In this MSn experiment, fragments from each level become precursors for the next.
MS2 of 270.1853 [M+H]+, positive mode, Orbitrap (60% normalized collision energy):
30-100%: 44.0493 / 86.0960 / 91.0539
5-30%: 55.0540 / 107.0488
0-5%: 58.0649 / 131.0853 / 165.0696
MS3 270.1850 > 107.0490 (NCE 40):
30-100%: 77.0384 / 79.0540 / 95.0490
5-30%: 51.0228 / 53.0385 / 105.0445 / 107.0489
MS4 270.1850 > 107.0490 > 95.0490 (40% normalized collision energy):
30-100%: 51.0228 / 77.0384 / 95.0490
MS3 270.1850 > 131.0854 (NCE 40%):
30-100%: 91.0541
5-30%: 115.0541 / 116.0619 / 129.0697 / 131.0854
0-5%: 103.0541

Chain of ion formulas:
C18H24NO+ -(C11H17N)-> C7H7O+ -(C)-> C6H7O+
C18H24NO+ -(C8H13NO)-> C10H11+
Formula: C18H23NO
Smiles: CNCCCCOc1ccccc1Cc1ccccc1
Name: Bifemelane
